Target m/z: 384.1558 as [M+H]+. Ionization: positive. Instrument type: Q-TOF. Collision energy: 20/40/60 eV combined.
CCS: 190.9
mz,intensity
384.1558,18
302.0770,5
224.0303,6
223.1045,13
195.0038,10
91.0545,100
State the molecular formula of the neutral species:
C18H23F2N3O2S
Structure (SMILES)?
O=S(=O)(c1cnn(CC(F)F)c1)N(Cc1ccccc1)C1CCCCC1
Name:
N-benzyl-N-cyclohexyl-1-(2,2-difluoroethyl)-1H-pyrazole-4-sulfonamide
